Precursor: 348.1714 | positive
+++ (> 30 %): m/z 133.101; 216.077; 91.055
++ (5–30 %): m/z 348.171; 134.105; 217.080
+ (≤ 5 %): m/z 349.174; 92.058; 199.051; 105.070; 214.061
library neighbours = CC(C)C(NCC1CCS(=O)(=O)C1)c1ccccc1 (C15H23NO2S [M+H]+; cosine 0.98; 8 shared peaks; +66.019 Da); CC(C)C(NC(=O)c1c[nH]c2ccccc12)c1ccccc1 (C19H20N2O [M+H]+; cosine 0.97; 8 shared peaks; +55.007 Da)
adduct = [M+H]+
candidate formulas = C15H26ClF4NO (+0.6 ppm), C21H21N3O2 (+2.2 ppm), C12H28Cl2FN5O (-3.9 ppm), C16H27FNO4P (-5.9 ppm); 52 CHNOPSFCl formulas within 10 ppm
formula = C21H21N3O2
precursor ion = C21H22N3O2+
rdbe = 13
smiles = CC(C)C(NCc1nc2c(oc3ccccc32)c(=O)[nH]1)c1ccccc1
instrument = Bruker timsTOF Pro 2
collision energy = 20 eV
ccs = 186.2
